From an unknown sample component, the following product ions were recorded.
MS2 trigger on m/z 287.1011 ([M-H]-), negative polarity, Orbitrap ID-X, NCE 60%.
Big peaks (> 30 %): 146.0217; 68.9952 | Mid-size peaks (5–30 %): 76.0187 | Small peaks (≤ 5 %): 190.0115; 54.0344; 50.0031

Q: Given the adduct [M-H]-, what is the neutral mass? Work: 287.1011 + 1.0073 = 288.1084 Da.
19 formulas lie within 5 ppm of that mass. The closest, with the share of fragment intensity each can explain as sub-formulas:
C11H12N8O2 +0.2 ppm, 72%
C13H15F3N2O2 -0.6 ppm, 97%
C8H21N2O7P -0.9 ppm, 63%
C10H16N4O6 +4.8 ppm, 69%
The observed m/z 68.9952 matches CF3-, which is contained in C13H15F3N2O2 and absent from C11H12N8O2.
C13H15F3N2O2 was retained as the molecular formula: -0.6 ppm, RDBE 6, best fragment agreement.
Major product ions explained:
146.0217 C6H3F3N-, loss of C7H11NO2
76.0187 C5H2N-, loss of C8H12F3NO2
68.9952 CF3-, loss of C12H14N2O2
We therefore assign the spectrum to O=C(NCC1CCCOC1)c1ccc(C(F)(F)F)nc1, a compound of formula C13H15F3N2O2.
